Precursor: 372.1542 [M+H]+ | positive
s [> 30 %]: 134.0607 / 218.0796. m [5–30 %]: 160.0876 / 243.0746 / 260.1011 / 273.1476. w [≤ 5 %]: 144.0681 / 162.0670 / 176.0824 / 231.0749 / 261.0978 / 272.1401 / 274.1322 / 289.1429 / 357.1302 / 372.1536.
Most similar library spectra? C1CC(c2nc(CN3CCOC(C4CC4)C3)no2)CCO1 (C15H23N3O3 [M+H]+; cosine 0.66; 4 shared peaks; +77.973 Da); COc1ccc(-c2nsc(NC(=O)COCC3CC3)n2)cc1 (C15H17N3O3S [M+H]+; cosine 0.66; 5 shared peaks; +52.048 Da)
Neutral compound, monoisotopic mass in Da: 371.1457
Possible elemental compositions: C14H22ClN7O3 (-0.9 ppm), C18H24F2NO3P (+2.0 ppm), C17H20F3N3O3 (+3.4 ppm), C12H18F5N7O (-6.4 ppm), C20H17N7O (-6.8 ppm); 81 CHNOPSFCl formulas within 10 ppm
So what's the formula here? C17H20F3N3O3
Best-matching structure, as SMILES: Cc1ccc(NCc2noc(C3CCOCC3)n2)c(OCC(F)(F)F)c1
Instrument: Bruker timsTOF Pro 2
Energy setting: stepped 20/40/60 eV
Collision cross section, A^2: 189.9
